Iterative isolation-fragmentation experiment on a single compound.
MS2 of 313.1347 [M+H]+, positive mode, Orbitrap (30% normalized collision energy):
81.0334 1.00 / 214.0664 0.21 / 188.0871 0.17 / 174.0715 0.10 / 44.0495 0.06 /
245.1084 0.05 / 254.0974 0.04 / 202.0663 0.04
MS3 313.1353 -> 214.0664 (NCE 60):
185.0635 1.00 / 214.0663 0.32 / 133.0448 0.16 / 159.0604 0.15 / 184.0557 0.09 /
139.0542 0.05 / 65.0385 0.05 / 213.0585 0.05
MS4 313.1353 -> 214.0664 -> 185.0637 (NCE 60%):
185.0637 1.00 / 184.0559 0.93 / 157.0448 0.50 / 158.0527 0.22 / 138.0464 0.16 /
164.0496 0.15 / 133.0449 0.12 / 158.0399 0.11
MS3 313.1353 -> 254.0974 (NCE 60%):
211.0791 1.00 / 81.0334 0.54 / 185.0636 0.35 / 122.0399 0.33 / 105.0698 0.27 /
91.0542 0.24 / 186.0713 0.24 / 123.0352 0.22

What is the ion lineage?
C18H18FN2O2+ -(C5H9NO)-> C13H9FNO+ -(CHO)-> C12H8FN+
C18H18FN2O2+ -(C2H5NO)-> C16H13FNO+
{"formula": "C18H17FN2O2", "smiles": "c1cc(CC(=O)N(C)Cc2ccco2)n(-c2ccc(F)cc2)c1", "name": "2-[1-(4-FLUOROPHENYL)-1H-PYRROL-2-YL]-N-[(FURAN-2-YL)METHYL]-N-METHYLACETAMIDE"}
